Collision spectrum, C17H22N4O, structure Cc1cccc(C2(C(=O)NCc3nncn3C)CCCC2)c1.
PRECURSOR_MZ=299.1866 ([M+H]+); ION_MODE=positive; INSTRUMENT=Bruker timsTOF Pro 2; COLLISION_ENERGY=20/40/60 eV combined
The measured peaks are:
big peaks, over 30%: m/z 105.0707,113.0830,159.1177
mid-size peaks, 5 to 30%: m/z 84.0559,299.1870,79.0544
small peaks, up to 5%: m/z 77.0389,103.0548,96.0563,67.0544
CCS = 174.2
